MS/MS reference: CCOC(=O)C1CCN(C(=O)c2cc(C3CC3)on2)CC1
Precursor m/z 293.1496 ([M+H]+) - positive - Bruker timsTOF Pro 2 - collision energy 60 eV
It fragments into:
<mz>69.034 77.040 78.047 80.050 82.030 82.066 84.081 92.050 94.067 110.060 136.040</mz>
<abundance>53 28 29 38 40 85 114 28 28 64 999</abundance>
